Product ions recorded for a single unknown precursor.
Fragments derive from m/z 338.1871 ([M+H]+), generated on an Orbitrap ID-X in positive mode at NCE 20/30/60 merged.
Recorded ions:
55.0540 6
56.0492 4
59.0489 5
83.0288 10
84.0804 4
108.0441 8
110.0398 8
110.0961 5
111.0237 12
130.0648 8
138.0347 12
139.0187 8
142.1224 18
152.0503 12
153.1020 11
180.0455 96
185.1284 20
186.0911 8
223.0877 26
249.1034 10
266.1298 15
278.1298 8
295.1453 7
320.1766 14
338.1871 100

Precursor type [M+H]+; M(neutral) = 338.1871 - 1.0073 = 337.1798 Da.
Note: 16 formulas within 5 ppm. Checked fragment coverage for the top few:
C13H23N9S +0.3 ppm, 62%
C17H24FN3O3 -1.0 ppm, 100%
C12H25ClFN7O +1.5 ppm, 71%
C10H24FN9OS -3.1 ppm, 88%
C12H27N5O4S +4.3 ppm, 67%
Formula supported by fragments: C17H24FN3O3, -1.0 ppm, RDBE 7.
Explained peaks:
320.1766 C17H23FN3O2+, loss of water (H2O)
266.1298 C13H17FN3O2+, loss of C4H8O
223.0877 C11H12FN2O2+, loss of C6H13NO
185.1284 C9H17N2O2+, loss of C8H8FNO
180.0455 C9H7FNO2+, loss of C8H18N2O
153.1020 C8H13N2O+, loss of C9H12FNO2
152.0503 C8H7FNO+, loss of C9H18N2O2
142.1224 C8H16NO+, loss of C9H9FN2O2
138.0347 C7H5FNO+, loss of C10H20N2O2
Correct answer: N1(C(CC)CO)CCN(C(=O)c2cc(NC(C)=O)ccc2F)CC1 with formula C17H24FN3O3
